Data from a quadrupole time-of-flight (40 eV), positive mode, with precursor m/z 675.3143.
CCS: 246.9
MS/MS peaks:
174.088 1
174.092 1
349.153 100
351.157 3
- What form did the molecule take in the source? [2M+Na]+
- What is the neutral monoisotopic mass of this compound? 326.1630
- Calculated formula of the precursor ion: C38H44N4NaO6+
- Which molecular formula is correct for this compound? C19H22N2O3
- Ring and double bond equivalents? 10
- Which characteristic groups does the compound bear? phenol; urea; benzene ring
- Name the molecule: 1-[1-(3-hydroxyphenyl)ethyl]-1-methyl-3-(5-methyl-2,3-dihydro-1-benzofuran-3-yl)urea
- Structure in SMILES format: Cc1ccc2c(c1)C(NC(=O)N(C)C(C)c1cccc(O)c1)CO2
